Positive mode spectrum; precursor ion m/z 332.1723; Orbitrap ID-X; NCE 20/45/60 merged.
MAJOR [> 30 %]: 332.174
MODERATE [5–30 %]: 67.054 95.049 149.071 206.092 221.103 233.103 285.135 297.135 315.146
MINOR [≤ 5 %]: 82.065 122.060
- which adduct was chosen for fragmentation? [M+H]+
- Neutral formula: C16H21N5O3
- Main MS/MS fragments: 315.146 C16H19N4O3+, 297.135 C16H17N4O2+, 233.103 C11H13N4O2+
- What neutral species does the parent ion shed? H3N (ammonia) to 315.146
- Degree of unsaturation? 9
- Predicted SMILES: Cc1cnc2c(c1N1CCC(C(N)=O)CC1)c(=O)n(C)c(=O)n2C
